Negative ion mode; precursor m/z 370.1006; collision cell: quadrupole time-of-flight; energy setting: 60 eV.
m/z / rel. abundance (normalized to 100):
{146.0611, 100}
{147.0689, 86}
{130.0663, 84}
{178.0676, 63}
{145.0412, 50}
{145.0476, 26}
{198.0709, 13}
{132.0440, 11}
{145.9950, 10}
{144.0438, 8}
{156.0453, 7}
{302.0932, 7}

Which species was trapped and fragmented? [M-H]-. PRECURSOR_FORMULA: C19H14F2N3O3-. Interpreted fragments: 147.0689 C9H9NO-; 146.0611 C9H8NO-; 130.0663 C9H8N-. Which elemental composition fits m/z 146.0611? C9H8NO-. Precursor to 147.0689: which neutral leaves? C10H5F2N2O2. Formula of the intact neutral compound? C19H15F2N3O3. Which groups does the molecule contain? amide; benzene ring. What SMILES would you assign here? [nH]1nc(C(=O)N2CCCc3cc(OC(F)F)ccc32)c2ccccc2c1=O.
